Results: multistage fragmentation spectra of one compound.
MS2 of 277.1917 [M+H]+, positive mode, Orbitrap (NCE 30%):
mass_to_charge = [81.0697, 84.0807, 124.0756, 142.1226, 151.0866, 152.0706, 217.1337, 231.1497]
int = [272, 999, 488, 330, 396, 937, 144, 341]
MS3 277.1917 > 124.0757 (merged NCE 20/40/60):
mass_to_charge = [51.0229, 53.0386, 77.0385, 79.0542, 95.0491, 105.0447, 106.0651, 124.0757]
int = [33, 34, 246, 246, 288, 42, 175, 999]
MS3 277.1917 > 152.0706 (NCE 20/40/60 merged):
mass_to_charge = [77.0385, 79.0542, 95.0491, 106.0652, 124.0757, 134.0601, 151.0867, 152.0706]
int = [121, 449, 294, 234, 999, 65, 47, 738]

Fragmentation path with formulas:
C16H25N2O2+ -(C9H15NO)-> C7H10NO+
C16H25N2O2+ -(C8H15N)-> C8H10NO2+
What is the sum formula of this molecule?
C16H24N2O2
Structural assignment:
CCOC1CCCCC1NC(=O)c1ncc(C)cc1C
